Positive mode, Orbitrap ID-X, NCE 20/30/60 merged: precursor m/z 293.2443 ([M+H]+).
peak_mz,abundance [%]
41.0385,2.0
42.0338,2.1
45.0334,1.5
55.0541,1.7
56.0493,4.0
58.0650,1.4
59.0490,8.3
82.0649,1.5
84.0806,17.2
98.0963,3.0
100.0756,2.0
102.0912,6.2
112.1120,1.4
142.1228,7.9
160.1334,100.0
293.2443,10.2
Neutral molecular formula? C14H32N2O4. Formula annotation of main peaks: 160.1334 C8H18NO2+, 142.1228 C8H16NO+, 102.0912 C5H12NO+, 84.0806 C5H10N+, 59.0490 C3H7O+. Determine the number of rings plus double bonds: 0. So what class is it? Organic nitrogen compounds > Organonitrogen compounds > Amines. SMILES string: C(C)(O)CN(CCN(CC(C)O)CC(C)O)CC(C)O.
